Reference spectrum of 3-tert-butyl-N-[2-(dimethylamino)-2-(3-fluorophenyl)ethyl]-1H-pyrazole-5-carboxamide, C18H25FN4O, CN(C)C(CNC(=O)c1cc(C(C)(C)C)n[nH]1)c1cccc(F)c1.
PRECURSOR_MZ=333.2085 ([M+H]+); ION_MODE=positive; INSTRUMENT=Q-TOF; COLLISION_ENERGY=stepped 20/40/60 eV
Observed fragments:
[
(108.0690,0.05);
(136.0641,0.07) = C7H8N2O+;
(151.0874,1.00) = C8H11N2O+;
(288.1510,0.41) = C16H19FN3O+;
(333.2089,0.11) = C18H26FN4O+
]
CCS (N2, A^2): 188.1
